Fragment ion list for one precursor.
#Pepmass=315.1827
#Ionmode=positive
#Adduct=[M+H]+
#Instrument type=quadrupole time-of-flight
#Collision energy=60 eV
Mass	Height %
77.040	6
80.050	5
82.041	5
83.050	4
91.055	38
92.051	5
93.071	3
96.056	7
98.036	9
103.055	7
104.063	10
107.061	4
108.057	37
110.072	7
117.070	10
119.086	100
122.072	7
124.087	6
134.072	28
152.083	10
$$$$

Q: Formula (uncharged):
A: C17H22N4O2
Q: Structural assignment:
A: C(NC(=O)Cc1cc(C)ccc1C)C1CCC(c2ncn[nH]2)O1
